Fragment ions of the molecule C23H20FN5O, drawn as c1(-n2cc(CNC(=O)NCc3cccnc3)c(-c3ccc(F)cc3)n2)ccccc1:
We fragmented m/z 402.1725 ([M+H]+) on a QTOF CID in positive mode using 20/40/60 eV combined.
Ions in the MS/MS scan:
peak_list:
  - [92.051, 0.02]
  - [93.058, 0.07]
  - [104.051, 0.02]
  - [117.058, 0.02]
  - [130.066, 0.02]
  - [135.056, 0.37]
  - [148.057, 0.05]
  - [164.083, 0.03]
  - [234.072, 0.04]
  - [235.080, 0.03]
  - [238.091, 0.03]
  - [239.099, 0.16]
  - [249.083, 0.02]
  - [250.091, 0.05]
  - [251.099, 0.35]
  - [268.126, 0.06]
  - [294.105, 0.11]
  - [402.175, 1.00]
Ion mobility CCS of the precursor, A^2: 192.6
